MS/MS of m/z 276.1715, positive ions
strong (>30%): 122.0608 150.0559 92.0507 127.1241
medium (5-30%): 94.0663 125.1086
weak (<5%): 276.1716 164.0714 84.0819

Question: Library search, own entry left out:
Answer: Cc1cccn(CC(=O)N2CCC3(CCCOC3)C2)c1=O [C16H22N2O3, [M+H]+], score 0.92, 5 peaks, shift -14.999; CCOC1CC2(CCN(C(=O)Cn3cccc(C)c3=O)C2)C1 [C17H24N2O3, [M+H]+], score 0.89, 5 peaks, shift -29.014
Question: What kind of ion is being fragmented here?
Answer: [M+H]+
Question: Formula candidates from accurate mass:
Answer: C13H26NO3P (-2.9 ppm), C15H21N3O2 (+3.1 ppm), C14H26ClNO2 (-3.6 ppm), C12H25N3O2S (-9.2 ppm); 9 CHNOPSFCl formulas within 10 ppm
Question: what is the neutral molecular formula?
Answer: C15H21N3O2
Question: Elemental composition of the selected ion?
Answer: C15H22N3O2+
Question: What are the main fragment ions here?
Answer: 150.0559 C8H8NO2+; 122.0608 C7H8NO+; 92.0507 C6H6N+
Question: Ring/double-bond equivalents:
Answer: 7
Question: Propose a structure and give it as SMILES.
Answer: Cc1cccn(CC(=O)N2CC3CN(C)CC3C2)c1=O
Question: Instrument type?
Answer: Bruker timsTOF Pro 2
Question: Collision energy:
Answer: 40 eV
Question: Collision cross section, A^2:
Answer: 158.3
